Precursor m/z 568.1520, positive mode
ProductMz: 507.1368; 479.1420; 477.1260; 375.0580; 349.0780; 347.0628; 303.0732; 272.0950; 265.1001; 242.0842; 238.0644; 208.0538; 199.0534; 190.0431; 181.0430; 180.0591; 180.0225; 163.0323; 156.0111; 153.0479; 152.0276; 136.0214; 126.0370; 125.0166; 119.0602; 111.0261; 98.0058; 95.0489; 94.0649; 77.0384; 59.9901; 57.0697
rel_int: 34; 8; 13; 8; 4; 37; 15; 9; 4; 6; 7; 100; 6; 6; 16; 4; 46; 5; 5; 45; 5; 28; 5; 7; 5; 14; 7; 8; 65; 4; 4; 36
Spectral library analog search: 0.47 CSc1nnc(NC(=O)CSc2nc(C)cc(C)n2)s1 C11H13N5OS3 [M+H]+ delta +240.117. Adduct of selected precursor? [M+H]+. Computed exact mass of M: 567.1458. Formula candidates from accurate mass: C23H29N5O8S2 (-1.8 ppm), C14H28F6N7O6PS (-2.9 ppm), C22H27ClF4N5O4P (+3.9 ppm), C25H30ClF4NO5S (-3.9 ppm); 329 CHNOPSFCl formulas within 5 ppm. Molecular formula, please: C23H29N5O8S2. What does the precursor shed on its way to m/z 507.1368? CH3NO2. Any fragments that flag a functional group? 57.0697 = butyl cation. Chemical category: Organoheterocyclic compounds > Lactams > Beta lactams. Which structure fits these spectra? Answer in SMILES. CCC=C(C(=O)NC1C(=O)N2C(C(=O)OCOC(=O)C(C)(C)C)=C(COC(N)=O)CSC12)c1csc(N)n1. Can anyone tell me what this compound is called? Cefcapene pivoxil. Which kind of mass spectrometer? Orbitrap ID-X, MSn scans merged into one pseudo-MS2. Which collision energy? merged NCE 15/20/40/60.
